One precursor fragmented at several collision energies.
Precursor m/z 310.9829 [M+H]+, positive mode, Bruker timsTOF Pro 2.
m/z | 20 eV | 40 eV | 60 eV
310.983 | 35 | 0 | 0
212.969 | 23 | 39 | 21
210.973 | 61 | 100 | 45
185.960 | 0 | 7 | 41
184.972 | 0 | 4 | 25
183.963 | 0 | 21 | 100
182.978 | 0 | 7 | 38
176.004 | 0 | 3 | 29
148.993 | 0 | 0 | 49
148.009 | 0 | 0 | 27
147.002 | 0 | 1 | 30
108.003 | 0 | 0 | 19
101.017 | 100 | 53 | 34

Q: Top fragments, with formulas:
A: 210.973 C8H4ClN2OS+; 182.978 C7H4ClN2S+; 148.009 C7H4N2S+; 147.002 C7H3N2S+; 101.017 C3H5N2S+
Q: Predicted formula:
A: C11H7ClN4OS2
Q: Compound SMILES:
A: c1(NC(=O)c2snnc2C)nc2ccc(Cl)cc2s1
Q: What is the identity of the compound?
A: N-(6-chloro-1,3-benzothiazol-2-yl)-4-methyl-1,2,3-thiadiazole-5-carboxamide
